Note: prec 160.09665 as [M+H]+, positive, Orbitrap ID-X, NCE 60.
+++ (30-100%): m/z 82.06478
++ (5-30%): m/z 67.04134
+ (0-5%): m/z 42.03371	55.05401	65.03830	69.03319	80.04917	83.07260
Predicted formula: C7H13NO3
Assigned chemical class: Carboxylic acids and derivatives
Natural-product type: Alkaloids > Ornithine alkaloids
What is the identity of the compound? (2S,4S)-4-Methoxy-1-methylpyrrolidine-2-carboxylic acid
Assigned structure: N1(C)CC(OC)CC1C(=O)O
Which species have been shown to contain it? Petiveria alliacea
